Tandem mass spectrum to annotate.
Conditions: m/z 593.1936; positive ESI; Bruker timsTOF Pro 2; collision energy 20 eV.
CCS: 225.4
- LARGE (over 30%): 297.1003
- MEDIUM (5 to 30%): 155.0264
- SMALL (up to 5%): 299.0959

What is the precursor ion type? [2M+H]+. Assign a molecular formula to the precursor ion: C28H35Cl2N4O6+. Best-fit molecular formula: C14H17ClN2O3. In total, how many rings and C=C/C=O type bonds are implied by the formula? 7. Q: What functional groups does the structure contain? amide, lactam, methoxy, benzene ring, aryl chloride. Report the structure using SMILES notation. COc1ccc(CNC(=O)C2CC(=O)N(C)C2)cc1Cl.
